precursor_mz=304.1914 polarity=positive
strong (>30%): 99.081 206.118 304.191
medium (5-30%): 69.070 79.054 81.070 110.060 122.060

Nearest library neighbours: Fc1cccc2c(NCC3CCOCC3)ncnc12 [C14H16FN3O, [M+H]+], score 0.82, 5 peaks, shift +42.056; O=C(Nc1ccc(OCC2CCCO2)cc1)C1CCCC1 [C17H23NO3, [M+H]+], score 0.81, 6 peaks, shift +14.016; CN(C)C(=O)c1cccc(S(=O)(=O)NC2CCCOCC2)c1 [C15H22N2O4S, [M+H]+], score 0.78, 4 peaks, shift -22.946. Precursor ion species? [M+H]+. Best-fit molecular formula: C18H25NO3. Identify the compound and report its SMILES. O=C(Nc1ccc(OCC2CCOCC2)cc1)C1CCCC1. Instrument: Bruker timsTOF Pro 2. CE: 20/40/60 eV combined. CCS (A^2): 186.3.
